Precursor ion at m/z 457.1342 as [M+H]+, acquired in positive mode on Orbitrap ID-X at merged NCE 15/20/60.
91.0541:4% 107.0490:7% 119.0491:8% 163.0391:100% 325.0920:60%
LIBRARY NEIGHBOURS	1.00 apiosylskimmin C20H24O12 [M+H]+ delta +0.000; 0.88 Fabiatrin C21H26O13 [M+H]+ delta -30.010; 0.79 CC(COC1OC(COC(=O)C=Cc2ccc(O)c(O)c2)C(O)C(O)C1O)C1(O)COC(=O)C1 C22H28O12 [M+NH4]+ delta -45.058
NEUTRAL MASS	456.1268
CANDIDATE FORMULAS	C20H24O12 (+0.3 ppm), C23H22F5O2P (-1.8 ppm), C13H30ClFN4O6S2 (-2.2 ppm), C17H21F5N4O3S (+3.2 ppm), C20H23F6O3P (-4.3 ppm); 165 CHNOPSFCl formulas within 5 ppm
FORMULA	C20H24O12
FRAGMENTS	325.0920 C15H17O8+, 163.0391 C9H7O3+, 119.0491 C8H7O+
CLASS	Coumarin glycosides
NP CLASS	Shikimates and Phenylpropanoids > Coumarins > Simple coumarins
SMILES	O=c1ccc2ccc(OC3OC(COC4OCC(O)C(O)C4O)C(O)C(O)C3O)cc2o1
REPORTED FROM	Stellera chamaejasme
